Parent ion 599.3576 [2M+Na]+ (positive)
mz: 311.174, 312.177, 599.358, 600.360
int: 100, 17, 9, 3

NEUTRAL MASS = 288.1838
FORMULA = C17H24N2O2
FRAGMENTS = 311.174 C17H24N2NaO2+
RDBE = 7
INSTRUMENT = Bruker timsTOF Pro 2
COLLISION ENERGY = 20 eV
CCS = 267.9
